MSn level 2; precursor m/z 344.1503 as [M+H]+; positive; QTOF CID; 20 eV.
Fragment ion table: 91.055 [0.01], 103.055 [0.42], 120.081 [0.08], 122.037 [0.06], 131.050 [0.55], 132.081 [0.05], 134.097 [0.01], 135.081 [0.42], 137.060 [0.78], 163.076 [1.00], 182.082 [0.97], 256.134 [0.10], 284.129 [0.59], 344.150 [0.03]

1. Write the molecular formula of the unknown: C19H21NO5
2. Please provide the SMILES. COC(=O)C(C)(NC(=O)COc1ccccc1OC)c1ccccc1
